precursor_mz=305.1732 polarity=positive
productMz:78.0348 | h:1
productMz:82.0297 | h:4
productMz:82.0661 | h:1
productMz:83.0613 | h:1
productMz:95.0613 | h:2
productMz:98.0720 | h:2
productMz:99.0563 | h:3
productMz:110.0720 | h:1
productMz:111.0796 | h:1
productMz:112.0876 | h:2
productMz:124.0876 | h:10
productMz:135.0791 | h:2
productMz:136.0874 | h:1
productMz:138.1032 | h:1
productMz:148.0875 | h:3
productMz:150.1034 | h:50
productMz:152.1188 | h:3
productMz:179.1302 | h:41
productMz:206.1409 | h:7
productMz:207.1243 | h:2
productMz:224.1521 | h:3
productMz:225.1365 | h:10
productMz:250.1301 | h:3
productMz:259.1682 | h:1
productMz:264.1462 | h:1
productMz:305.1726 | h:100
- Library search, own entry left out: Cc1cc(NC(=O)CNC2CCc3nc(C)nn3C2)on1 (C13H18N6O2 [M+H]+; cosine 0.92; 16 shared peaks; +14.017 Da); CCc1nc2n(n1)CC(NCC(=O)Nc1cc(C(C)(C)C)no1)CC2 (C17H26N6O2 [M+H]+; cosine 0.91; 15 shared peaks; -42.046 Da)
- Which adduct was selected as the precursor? [M+H]+
- Formula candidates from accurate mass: C19H25FS (-0.6 ppm), C14H20N6O2 (+3.8 ppm), C16H26F2OS (-4.3 ppm), C9H18F2N10 (-8.1 ppm); 22 CHNOPSFCl formulas within 10 ppm
- Molecular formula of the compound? C14H20N6O2
- Which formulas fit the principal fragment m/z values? 179.1302 C9H15N4+; 150.1034 C8H12N3+; 124.0876 C6H10N3+
- What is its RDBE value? 8
- Elucidated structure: CCc1nc2n(n1)CC(NCC(=O)Nc1cc(C)no1)CC2
- Which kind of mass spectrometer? Bruker timsTOF Pro 2
- Collision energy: 20/40/60 eV combined
- Collision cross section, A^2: 168.2
